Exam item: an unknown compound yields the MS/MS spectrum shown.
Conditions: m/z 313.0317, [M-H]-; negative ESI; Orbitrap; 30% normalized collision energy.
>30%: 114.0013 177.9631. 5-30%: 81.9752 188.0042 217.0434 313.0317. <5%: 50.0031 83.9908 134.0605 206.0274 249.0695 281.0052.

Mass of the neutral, [M-H]- basis: 313.0317 + 1.0073 = 314.0390 Da
Considering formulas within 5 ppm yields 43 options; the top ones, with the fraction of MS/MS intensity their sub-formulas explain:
C8H10F3N4O4P -0.6 ppm, 61%
C7H15ClN6O2S2 +1.1 ppm, 91%
C12H14N2O4S2 -1.7 ppm, 100%
C10H14ClF2N2O3P -2.8 ppm, 61%
C11H12FN4O2PS -4.1 ppm, 100%
Candidate C12H14N2O4S2 preferred (-1.7 ppm, RDBE 7); candidates such as C11H12FN4O2PS achieve the same coverage only with more heteroatom kinds.
Sub-formulas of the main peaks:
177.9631 C4H4NO3S2-, loss of C8H9NO
134.0605 C8H8NO-, loss of C4H5NO3S2
114.0013 C4H4NOS-, loss of C8H9NO3S
83.9908 C3H2NS-, loss of C9H11NO4S
81.9752 C3NS-, loss of C9H13NO4S
Cleavage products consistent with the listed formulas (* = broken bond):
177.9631 *S(=O)(=O)c1csnc1OC
134.0605 *N(CC)c1cccc(O)c1
114.0013 *c1csnc1OC
83.9908 *c1csnc1*
Verdict: CCN(c1cccc(O)c1)S(=O)(=O)c1csnc1OC (formula C12H14N2O4S2).
